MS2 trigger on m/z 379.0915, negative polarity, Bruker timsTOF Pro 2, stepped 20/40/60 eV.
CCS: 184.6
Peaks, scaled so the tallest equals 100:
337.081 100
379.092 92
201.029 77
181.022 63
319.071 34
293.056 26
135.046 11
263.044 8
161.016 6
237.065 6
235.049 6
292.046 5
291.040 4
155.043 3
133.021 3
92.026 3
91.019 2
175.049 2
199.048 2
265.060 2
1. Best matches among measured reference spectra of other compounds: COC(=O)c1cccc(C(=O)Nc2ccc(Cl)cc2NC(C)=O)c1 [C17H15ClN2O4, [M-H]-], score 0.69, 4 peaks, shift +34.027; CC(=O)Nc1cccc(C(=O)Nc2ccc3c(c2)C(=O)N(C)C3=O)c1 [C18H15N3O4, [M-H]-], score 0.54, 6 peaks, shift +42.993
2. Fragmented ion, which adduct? [M-H]-
3. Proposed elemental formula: C18H15F3N2O4
4. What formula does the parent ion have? C18H14F3N2O4-
5. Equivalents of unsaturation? 11
6. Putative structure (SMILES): CC(=O)Nc1ccc(C(F)(F)F)cc1NC(=O)c1cccc2c1OCCO2
